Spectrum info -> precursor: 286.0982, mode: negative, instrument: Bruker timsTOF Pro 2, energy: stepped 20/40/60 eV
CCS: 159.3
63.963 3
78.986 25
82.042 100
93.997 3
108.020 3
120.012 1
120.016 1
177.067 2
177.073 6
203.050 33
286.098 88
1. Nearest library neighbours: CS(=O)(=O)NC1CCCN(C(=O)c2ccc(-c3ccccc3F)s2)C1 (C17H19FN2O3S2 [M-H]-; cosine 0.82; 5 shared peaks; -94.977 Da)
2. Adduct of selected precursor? [M-H]-
3. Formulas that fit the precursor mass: C10H17N5O3S (+0.9 ppm), C7H18FN5O4S (-3.1 ppm), C9H20Cl2FN5 (-8.7 ppm); 32 CHNOPSFCl formulas within 10 ppm
4. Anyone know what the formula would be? C10H17N5O3S
5. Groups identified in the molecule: sulfonamide; urea; piperidine; pyrazole
6. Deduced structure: CS(=O)(=O)N1CCC(NC(=O)Nc2cn[nH]c2)CC1
